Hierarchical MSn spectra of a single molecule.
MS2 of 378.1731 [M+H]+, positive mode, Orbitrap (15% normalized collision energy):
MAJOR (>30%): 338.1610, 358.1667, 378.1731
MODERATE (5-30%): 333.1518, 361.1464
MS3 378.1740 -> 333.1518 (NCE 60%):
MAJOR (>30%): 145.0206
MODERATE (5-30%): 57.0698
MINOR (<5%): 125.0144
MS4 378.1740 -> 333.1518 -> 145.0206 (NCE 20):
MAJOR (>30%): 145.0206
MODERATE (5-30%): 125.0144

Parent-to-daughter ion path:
C18H22F2N5O2+ -(CH3NO)-> C17H19F2N4O+ -(C12H16N2)-> C5H3F2N2O+
Formula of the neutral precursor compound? C18H21F2N5O2
In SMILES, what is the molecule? CC(C)Cn1ncc(C(=O)Nc2ccc3c(c2)CCN3C(N)=O)c1C(F)F
